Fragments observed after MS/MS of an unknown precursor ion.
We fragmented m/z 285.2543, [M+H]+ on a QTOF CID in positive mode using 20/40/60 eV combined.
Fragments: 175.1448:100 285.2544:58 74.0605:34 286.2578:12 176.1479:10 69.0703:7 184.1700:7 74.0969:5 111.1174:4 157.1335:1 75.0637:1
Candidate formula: C16H32N2O2
Give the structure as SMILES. CC(C)CNC(=O)CN(CCO)C(C)C1CCCCC1
